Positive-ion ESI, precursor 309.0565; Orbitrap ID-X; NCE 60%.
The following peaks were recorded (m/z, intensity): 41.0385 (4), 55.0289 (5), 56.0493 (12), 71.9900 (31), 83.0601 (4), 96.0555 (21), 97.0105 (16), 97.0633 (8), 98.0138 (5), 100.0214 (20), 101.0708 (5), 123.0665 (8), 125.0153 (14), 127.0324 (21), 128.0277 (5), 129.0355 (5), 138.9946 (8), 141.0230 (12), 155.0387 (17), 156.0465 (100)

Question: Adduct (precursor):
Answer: [M+H]+
Question: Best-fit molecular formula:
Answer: C13H13ClN4OS
Question: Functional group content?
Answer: ketone; guanidine; thioether; benzene ring; aryl chloride
Question: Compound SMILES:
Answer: O=C(CSC1=NNC2=NCCCN21)c1ccc(Cl)cc1
